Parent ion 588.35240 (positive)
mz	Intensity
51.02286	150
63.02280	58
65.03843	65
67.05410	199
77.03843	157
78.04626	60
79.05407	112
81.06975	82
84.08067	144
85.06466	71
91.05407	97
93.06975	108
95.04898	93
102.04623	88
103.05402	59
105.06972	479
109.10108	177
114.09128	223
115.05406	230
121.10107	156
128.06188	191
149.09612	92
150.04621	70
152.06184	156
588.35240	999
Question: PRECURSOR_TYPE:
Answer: [M+H]+
Question: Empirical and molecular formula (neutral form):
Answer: C33H49NO8
Question: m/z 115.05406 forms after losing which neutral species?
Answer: C24H43NO8
Question: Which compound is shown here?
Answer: Pseudojervine
Question: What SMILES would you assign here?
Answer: CC1=C2C(=O)C3C(CC=C4CC(OC5OC(CO)C(O)C(O)C5O)CCC43C)C2CCC12OC1CC(C)CNC1C2C
Question: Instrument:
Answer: Orbitrap ID-X, MSn scans merged into one pseudo-MS2
Question: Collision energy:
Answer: merged NCE 20/40/60
